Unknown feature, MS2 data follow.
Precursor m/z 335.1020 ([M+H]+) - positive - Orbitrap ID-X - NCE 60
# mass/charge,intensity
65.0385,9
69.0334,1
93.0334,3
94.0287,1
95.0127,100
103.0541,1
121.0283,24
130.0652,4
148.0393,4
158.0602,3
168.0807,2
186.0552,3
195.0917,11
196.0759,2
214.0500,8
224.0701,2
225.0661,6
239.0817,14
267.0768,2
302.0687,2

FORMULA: C19H14N2O4
SMILES: CN1C(=O)c2cc(NC(=O)c3ccco3)ccc2Oc2ccccc21
